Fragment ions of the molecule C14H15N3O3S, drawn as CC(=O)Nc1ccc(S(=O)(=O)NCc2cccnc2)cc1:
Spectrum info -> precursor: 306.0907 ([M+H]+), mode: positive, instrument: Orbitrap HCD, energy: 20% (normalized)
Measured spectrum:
+++ over 30%	306.0907 [C14H16N3O3S+]
++ 5 to 30%	264.0802 [C12H14N3O2S+]
+ up to 5%	288.0802 [C14H14N3O2S+]
